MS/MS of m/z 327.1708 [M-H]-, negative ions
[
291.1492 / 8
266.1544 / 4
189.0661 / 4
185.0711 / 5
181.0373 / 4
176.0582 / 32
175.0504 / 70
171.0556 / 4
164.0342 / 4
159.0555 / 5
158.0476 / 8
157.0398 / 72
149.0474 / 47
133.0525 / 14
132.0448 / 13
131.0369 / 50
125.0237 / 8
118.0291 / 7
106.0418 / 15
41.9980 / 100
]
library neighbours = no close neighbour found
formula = C19H24N2O3
class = Benzenoids > Benzene and substituted derivatives > Benzoic acids and derivatives
smiles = CC(CCc1ccccc1)NCC(O)c1ccc(O)c(C(N)=O)c1
name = labetalol
instrument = Orbitrap ID-X
collision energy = NCE 60%
